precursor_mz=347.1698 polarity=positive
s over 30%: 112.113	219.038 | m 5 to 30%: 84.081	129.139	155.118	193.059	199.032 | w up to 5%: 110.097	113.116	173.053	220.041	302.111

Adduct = [M+H]+
Candidate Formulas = C12H23ClN8O2 (-2.1 ppm), C10H27N4O7P (+2.3 ppm), C15H21F3N4O2 (+2.5 ppm), C11H28Cl2N6O2 (-7.4 ppm); 57 CHNOPSFCl formulas within 10 ppm
Formula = C15H21F3N4O2
Diagnostic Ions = 84.081 = tetrahydropyridinium (piperidine type)
Rdbe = 6
Groups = methoxy, tertiary amine, urea, pyridine, piperidine, trifluoromethyl
Smiles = CCN1CCC(NC(=O)Nc2cnc(C(F)(F)F)cc2OC)CC1
Instrument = Bruker timsTOF Pro 2
Collision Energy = 40 eV
Ccs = 182.3
